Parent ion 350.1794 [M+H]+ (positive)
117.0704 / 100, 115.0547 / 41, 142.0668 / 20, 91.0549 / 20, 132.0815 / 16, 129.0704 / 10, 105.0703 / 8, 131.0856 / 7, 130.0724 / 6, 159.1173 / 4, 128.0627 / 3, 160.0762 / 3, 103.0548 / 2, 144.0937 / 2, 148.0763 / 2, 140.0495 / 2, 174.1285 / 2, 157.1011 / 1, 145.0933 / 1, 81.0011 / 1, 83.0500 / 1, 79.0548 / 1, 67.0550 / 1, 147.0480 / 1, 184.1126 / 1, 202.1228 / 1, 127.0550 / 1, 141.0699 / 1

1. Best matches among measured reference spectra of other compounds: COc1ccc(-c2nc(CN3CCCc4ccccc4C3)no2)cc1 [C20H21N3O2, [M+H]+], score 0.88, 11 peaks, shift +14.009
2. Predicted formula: C19H27NO3S
3. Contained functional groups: amide, sulfone, benzene ring
4. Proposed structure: CCCC1c2ccccc2CCN1C(=O)CC1(CS(C)(=O)=O)CC1
5. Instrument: Bruker timsTOF Pro 2
6. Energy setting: 60 eV
7. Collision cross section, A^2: 183.0
